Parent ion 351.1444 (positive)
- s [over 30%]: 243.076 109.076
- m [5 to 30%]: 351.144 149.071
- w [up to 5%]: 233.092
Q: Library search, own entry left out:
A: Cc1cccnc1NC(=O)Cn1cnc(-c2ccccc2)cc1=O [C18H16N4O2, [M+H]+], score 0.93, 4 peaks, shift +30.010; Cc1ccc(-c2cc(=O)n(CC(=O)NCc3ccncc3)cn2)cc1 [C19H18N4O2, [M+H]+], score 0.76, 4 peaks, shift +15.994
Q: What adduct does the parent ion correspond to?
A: [M+H]+
Q: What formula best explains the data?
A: C19H18N4O3
Q: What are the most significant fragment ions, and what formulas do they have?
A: 243.076 C13H11N2O3+; 149.071 C8H9N2O+; 109.076 C6H9N2+
Q: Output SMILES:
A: c1cc(OC)ccc1-c1cc(=O)n(CC(=O)Nc2cccc(C)n2)cn1
Q: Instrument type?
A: Orbitrap ID-X
Q: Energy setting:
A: NCE 20%
